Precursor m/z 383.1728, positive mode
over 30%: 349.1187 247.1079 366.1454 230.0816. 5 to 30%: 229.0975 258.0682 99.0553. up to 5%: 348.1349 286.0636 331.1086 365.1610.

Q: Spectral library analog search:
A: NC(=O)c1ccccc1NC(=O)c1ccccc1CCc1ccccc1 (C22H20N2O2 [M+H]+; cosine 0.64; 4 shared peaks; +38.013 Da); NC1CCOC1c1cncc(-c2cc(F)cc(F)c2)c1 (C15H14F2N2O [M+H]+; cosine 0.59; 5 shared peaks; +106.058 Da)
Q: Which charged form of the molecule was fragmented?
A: [M+H]+
Q: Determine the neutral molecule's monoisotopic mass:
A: 382.1641
Q: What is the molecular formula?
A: C20H22N4O4
Q: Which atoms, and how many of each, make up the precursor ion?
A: C20H23N4O4+
Q: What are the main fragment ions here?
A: 366.1454 C20H20N3O4+, 349.1187 C20H17N2O4+, 247.1079 C13H15N2O3+, 230.0816 C13H12NO3+, 229.0975 C13H13N2O2+
Q: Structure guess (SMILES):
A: NC(=O)c1ccccc1NC(=O)CCCCC(=O)Nc1ccccc1C(N)=O
Q: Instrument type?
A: Orbitrap ID-X
Q: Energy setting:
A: NCE 15
